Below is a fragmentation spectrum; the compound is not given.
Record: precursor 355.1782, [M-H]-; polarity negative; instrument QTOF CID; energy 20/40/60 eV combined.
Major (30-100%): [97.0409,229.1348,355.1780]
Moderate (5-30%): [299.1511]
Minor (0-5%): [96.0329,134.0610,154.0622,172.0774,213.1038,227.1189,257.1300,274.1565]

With [M-H]- as the ion type, we get M = 355.1782 + 1.0073 = 356.1855.
52 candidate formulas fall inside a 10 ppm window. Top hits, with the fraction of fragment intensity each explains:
C12H24N10OS -0.1 ppm, 100%
C10H26FN8O3P +1.5 ppm, 97%
C19H24N4O3 +1.8 ppm, 100%
C13H25N8O2P +4.7 ppm, 100%
C12H21FN10O2 +6.1 ppm, 100%
Result: C19H24N4O3 (+1.8 ppm, RDBE 10). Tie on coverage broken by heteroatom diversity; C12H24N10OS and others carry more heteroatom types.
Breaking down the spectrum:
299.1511 C16H19N4O2-, loss of C3H4O
229.1348 C14H17N2O-, loss of C5H6N2O2
134.0610 C8H8NO-, loss of C11H15N3O2
97.0409 C4H5N2O-, loss of C15H18N2O2
96.0329 C4H4N2O-, loss of C15H19N2O2
Identified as Cc1cc(NC(=O)CN2CCC(NC(=O)c3ccccc3C)CC2)no1 (molecular formula C19H24N4O3).
